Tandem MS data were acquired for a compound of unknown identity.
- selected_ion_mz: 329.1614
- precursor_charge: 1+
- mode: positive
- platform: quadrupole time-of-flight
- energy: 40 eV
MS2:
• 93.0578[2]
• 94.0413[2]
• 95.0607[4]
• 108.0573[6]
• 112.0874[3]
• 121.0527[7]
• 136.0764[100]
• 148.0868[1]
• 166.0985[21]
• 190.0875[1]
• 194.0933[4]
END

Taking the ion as [M+H]+, the neutral mass is 329.1614 - 1.0073 = 328.1541 Da.
Mass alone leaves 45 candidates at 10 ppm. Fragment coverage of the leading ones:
C10H20N10OS -0.3 ppm, 100%
C14H21FN4O4 -1.7 ppm, 100%
C17H20N4O3 +1.8 ppm, 100%
Rather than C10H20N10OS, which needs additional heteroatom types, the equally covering C17H20N4O3 is selected (+1.8 ppm, RDBE 10).
Subformula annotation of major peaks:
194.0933 C9H12N3O2+, loss of C8H9NO
166.0985 C8H12N3O+, loss of C9H9NO2
136.0764 C8H10NO+, loss of C9H11N3O2
108.0573 C5H6N3+, loss of C12H15NO3
95.0607 C5H7N2+, loss of C12H14N2O3
Match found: C17H20N4O3 / COc1ccc(N2CC(C(=O)Nc3c(C)n[nH]c3C)CC2=O)cc1
